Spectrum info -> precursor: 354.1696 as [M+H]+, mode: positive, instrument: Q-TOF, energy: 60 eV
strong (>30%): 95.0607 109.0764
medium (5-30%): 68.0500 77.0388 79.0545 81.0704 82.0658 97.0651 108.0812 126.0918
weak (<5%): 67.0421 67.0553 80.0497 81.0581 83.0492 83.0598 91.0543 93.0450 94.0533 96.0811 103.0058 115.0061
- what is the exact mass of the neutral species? 353.1619
- Which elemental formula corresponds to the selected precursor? C16H25ClN5O2+
- MS2 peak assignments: 126.0918 C7H12NO+, 109.0764 C6H9N2+, 108.0812 C7H10N+, 95.0607 C5H7N2+, 81.0704 C6H9+, 79.0545 C6H7+, 77.0388 C6H5+, 68.0500 C4H6N+
- Can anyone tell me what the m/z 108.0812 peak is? C7H10N+
- Which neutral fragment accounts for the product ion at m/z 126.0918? C9H13ClN4O
- MolecularFormula: C16H24ClN5O2
- How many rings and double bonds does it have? 7
- Groups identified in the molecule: alcohol, methoxy, secondary amine, pyrazole, aryl chloride
- Tentative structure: COCn1ncc(C)c1CNC1CC(Cn2cc(Cl)cn2)CC1O
